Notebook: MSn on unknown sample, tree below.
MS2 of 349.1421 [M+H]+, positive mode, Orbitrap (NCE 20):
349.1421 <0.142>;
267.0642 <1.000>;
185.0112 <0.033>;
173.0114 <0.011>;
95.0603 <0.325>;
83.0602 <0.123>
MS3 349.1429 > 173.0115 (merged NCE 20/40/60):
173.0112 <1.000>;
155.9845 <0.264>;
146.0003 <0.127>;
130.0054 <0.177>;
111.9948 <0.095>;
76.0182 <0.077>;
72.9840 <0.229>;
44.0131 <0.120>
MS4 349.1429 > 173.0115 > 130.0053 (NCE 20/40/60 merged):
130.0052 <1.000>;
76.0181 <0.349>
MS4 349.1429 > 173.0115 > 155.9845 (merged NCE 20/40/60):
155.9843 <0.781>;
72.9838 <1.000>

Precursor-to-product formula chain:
C17H22ClN4O2+ -(C11H16N2)-> C6H6ClN2O2+ -(CHNO)-> C5H5ClNO+
C17H22ClN4O2+ -(C11H16N2)-> C6H6ClN2O2+ -(H3N)-> C6H3ClNO2+
{"formula": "C17H21ClN4O2", "smiles": "Cc1[nH]ncc1CNC(=O)c1cnc(OC2CCCCC2)c(Cl)c1"}
